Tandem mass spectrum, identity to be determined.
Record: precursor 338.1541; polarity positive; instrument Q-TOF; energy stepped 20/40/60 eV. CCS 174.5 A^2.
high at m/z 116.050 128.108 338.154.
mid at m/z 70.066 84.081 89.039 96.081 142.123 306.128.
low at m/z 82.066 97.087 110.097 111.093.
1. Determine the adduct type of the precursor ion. [M+H]+
2. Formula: C16H23N3O3S
3. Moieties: methoxy; tertiary amine; nitrile; sulfonamide; benzene ring; pyrrolidine
4. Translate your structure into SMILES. COCCN1CCCC1CNS(=O)(=O)Cc1cccc(C#N)c1
